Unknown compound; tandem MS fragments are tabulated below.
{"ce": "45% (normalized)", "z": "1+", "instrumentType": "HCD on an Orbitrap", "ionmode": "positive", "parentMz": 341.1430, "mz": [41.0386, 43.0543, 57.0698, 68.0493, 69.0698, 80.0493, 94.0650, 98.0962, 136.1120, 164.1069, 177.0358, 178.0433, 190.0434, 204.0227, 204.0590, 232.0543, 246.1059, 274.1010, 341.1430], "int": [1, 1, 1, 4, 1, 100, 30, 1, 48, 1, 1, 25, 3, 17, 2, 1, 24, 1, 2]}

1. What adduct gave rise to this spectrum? [M+H]+
2. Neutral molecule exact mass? 340.1358
3. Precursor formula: C18H21N4OS+
4. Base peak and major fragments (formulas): 136.1120 C9H14N+, 94.0650 C6H8N+, 80.0493 C5H6N+
5. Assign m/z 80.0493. C5H6N+
6. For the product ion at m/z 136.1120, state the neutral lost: C9H7N3OS
7. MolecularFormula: C18H20N4OS
8. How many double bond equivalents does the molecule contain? 11
9. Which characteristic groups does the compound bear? amide, pyridine, thiazole
10. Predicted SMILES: CC(C)CC(C(=O)Nc1nc(-c2cccnc2)cs1)n1cccc1
